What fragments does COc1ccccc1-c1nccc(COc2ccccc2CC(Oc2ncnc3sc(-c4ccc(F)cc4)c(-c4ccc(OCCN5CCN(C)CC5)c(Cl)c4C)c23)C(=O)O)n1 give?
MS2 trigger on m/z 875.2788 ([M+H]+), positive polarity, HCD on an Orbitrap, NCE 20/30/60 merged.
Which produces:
```text
58.065=57 <C3H8N+>
70.065=76 <C4H8N+>
84.081=63 <C5H10N+>
98.084=23 <C5H10N2+>
100.099=13 <C5H12N2+>
127.123=48 <C7H15N2+>
172.076=10
182.084=19
200.095=58
335.139=55
363.133=11
513.152=100
```
